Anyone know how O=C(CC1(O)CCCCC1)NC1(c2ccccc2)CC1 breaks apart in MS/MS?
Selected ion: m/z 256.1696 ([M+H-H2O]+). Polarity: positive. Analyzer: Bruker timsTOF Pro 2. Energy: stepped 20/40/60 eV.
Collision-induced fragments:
79.054 (27, C6H7+), 81.070 (53, C6H9+), 91.055 (303, C7H7+), 93.071 (29, C7H9+), 95.086 (182, C7H11+), 115.055 (431, C9H7+), 117.070 (248, C9H9+), 119.074 (39, C8H9N+), 134.097 (999, C9H12N+), 256.172 (27, C17H22NO+)
CCS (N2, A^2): 167.9
